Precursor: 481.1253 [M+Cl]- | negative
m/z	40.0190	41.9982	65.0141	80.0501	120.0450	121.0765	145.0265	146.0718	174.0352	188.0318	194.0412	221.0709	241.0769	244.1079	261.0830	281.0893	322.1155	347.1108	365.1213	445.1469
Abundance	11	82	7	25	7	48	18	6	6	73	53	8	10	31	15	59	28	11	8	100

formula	C22H21F3N4O3
fragments	445.1469 C22H20F3N4O3-, 121.0765 C7H9N2-, 41.9982 CNO-
neutral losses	ClH (hydrogen chloride) to 445.1469
rdbe	13
smiles	O=C(NCc1ccco1)c1cc(C2CCN(C(=O)c3cccc(C(F)(F)F)c3)CC2)[nH]n1
instrument	Orbitrap ID-X, MSn scans merged into one pseudo-MS2
collision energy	merged NCE 15/20/40/60
